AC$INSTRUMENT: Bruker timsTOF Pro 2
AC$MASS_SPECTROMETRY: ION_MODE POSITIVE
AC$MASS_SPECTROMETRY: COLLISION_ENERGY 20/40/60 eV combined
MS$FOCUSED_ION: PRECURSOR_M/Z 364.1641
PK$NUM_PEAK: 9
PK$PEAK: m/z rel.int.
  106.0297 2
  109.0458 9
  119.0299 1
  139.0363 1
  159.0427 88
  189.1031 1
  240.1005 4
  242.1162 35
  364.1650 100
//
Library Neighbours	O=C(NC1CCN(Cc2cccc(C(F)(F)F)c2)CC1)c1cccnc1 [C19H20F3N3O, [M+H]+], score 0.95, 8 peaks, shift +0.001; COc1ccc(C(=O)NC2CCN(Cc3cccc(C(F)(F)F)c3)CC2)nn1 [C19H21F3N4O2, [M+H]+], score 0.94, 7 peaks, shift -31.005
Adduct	[M+H]+
Neutral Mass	363.1558
Formula	C19H20F3N3O
Smiles	O=C(NC1CCN(Cc2cccc(C(F)(F)F)c2)CC1)c1ccncc1
